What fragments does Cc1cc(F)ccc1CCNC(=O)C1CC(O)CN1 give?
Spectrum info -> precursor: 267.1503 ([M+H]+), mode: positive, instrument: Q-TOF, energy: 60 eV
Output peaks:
+++, >30%: 86.0607 115.0551 68.0502 91.0548. ++, 5-30%: 137.0767 117.0708 109.0455 135.0610 122.0533. +, <5%: 102.0474 133.0451.
Ion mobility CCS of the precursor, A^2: 159.5
